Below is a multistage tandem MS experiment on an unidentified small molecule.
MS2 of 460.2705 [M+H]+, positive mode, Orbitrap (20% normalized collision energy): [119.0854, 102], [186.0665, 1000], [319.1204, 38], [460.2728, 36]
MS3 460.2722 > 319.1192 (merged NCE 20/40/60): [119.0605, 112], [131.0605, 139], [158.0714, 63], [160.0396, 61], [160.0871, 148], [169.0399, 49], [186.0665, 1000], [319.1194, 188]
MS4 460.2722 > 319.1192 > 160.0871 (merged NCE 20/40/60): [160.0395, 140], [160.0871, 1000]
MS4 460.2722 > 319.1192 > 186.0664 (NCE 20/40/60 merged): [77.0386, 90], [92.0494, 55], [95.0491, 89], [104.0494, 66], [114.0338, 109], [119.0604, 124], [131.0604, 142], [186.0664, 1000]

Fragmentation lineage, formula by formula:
C27H34N5O2+ -(C9H19N)-> C18H15N4O2+ -(C9H5NO2)-> C9H10N3+
C27H34N5O2+ -(C9H19N)-> C18H15N4O2+ -(C8H7NO)-> C10H8N3O+
1. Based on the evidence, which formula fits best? C27H33N5O2
2. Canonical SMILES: Nc1c(C(=O)NCc2ccc(C(=O)NCCCC3CCCCC3)cc2)cnn1-c1ccccc1
